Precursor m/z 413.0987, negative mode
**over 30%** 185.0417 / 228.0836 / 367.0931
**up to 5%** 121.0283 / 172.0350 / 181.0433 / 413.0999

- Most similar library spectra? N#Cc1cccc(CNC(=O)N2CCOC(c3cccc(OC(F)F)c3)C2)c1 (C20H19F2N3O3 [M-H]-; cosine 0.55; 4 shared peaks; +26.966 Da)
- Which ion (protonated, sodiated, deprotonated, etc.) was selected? [M+HCOO]-
- Proposed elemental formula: C17H18F2N2O3S
- Determine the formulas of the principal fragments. 367.0931 C17H17F2N2O3S-; 228.0836 C11H12F2NO2-; 185.0417 C9H7F2O2-
- Compound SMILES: O=C(NCc1ccsc1)N1CCOC(c2cccc(OC(F)F)c2)C1
- Instrument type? Bruker timsTOF Pro 2
- Energy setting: 20 eV
- CCS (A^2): 190.5
